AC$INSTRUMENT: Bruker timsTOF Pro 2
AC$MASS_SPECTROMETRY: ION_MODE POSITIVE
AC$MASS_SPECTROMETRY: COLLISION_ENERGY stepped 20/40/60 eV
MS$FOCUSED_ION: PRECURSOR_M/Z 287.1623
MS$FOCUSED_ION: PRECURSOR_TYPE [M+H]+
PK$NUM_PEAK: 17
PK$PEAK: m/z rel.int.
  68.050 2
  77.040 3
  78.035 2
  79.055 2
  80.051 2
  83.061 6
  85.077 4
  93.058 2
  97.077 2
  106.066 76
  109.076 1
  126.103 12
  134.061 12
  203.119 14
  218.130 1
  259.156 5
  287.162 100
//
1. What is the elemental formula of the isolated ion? C14H19N6O+
2. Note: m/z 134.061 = C8H8NO+
3. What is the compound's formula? C14H18N6O
4. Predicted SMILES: NC1CN(C(=O)CCc2ccncc2)CC1n1ccnn1
